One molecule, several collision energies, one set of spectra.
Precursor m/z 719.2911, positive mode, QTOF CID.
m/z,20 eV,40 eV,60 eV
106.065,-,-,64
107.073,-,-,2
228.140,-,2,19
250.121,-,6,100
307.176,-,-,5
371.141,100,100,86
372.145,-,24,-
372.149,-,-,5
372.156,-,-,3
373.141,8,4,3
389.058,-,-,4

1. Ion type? [2M+Na]+
2. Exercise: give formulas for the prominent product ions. 250.121 C15H17NNaO+, 106.065 C7H8N+
3. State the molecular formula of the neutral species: C18H24N2O3S
4. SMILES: C=CCNS(=O)(=O)Cc1ccc(NC(=O)C2CC3CCC2C3)cc1
